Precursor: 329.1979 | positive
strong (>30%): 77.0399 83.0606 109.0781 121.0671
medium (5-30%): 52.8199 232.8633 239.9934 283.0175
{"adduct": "[M+H]+", "formula": "C18H24N4O2", "diagnostic_ions": "77.0399 = phenyl", "groups": "amide, methoxy, benzene ring, piperazine, pyrazole", "smiles": "COc1ccc(CCC(=O)N2CCN(c3cnn(C)c3)CC2)cc1", "instrument": "Bruker timsTOF Pro 2", "collision_energy": "60 eV", "ccs": "171.8"}
